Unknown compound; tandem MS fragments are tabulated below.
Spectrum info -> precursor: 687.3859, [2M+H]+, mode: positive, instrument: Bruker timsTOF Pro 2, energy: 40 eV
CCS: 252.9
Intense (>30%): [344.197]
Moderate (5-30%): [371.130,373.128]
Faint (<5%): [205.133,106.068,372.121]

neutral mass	343.1896
precursor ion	C38H51N6O6+
fragments	344.197 C19H26N3O3+; 205.133 C12H17N2O+
formula	C19H25N3O3
rdbe	9
groups	amide; lactam; benzene ring
smiles	O=C(CC1CCCC(=O)N1)NCC(=O)N1CCCCc2ccccc21
